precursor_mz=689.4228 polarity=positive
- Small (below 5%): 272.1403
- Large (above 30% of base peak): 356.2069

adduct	[2M+Na]+
formula	C17H27N5O2
instrument	Bruker timsTOF Pro 2
collision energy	20 eV
ccs	255.4
